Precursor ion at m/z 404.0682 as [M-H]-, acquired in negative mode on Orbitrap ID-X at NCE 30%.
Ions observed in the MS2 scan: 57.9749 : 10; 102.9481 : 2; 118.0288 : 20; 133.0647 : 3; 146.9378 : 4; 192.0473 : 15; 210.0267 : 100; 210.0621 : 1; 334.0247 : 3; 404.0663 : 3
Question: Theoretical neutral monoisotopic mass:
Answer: 405.0759
Question: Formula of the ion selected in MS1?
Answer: C19H13F3N3O2S-
Question: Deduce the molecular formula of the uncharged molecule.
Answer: C19H14F3N3O2S
Question: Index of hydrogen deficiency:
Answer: 13
Question: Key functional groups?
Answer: lactam; phenol; aniline nitrogen; nitrile; benzene ring; trifluoromethyl
Question: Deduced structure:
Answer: CC1(C)C(=O)N(c2ccc(C#N)c(C(F)(F)F)c2)C(=S)N1c1ccc(O)cc1
